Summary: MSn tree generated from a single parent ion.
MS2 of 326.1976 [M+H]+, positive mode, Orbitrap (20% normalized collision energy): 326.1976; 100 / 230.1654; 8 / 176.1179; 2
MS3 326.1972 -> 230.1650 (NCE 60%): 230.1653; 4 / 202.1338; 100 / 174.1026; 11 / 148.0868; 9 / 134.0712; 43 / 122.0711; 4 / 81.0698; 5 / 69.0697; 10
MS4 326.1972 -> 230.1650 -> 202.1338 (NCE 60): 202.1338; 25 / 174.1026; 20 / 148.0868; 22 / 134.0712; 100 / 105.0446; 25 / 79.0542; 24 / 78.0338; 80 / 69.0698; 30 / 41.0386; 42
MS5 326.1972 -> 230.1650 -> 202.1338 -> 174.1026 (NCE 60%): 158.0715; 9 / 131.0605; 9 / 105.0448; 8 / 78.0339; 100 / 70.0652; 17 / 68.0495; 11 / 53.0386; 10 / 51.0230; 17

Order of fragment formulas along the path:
C18H24N5O+ -(C4H4N2O)-> C14H20N3+ -(C2H4)-> C12H16N3+ -(C2H4)-> C10H12N3+
Composition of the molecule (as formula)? C18H23N5O. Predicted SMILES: c1cnc(OCC2CCN(c3cc(C4CCC4)ncn3)CC2)cn1.
